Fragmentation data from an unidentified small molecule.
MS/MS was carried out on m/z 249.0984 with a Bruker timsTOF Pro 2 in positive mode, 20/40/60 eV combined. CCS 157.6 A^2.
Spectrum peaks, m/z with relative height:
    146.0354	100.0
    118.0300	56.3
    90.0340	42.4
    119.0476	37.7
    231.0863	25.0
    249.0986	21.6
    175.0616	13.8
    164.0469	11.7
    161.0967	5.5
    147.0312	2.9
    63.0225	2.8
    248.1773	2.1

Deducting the [M+H]+ adduct from the precursor gives 249.0984 - 1.0073 = 248.0911 Da.
Neutral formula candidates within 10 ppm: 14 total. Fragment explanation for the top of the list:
C11H12N4O3 +0.7 ppm, 99%
C6H15F3N4OS -3.0 ppm, 66%
C6H13ClN8O +4.2 ppm, 71%
C9H9FN8 -9.3 ppm, 66%
Formula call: C11H12N4O3 | +0.7 ppm | RDBE 8
Breaking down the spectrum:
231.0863 C11H11N4O2+, loss of water (H2O)
175.0616 C8H7N4O+, loss of C3H6O2
146.0354 C7H4N3O+, loss of C4H9NO2
Here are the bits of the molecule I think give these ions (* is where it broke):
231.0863 *C(=O)C(C)CNC(=O)c1ccc2[nH]nnc2c1
175.0616 *CNC(=O)c1ccc2[nH]nnc2c1
146.0354 *C(=O)c1ccc2[nH]nnc2c1
The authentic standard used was 3-[(1H-1,2,3-benzotriazol-5-yl)formamido]-2-methylpropanoic acid, C11H12N4O3, SMILES CC(CNC(=O)c1ccc2[nH]nnc2c1)C(=O)O.
